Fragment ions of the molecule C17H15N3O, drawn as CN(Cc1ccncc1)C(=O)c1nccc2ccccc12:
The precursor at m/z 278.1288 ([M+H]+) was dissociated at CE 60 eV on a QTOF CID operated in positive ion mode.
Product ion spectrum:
strong (>30%): 80.0496 107.0606
medium (5-30%): 128.0496
weak (<5%): 101.0387 122.0841
Collision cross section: 170.5
